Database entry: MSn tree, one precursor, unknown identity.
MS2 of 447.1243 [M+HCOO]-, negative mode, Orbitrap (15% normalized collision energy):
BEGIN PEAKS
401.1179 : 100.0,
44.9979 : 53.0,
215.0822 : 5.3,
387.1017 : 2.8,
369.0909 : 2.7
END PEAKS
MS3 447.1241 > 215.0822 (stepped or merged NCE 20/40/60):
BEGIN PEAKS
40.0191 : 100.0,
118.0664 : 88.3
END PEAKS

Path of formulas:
C21H23N2O7S- -(C9H12O5S)-> C12H11N2O2-
Molecular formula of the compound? C20H22N2O5S. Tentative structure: COc1ccc(S(C)(=O)=O)cc1C(=O)NC1CCN(Cc2ccccc2)C1=O.
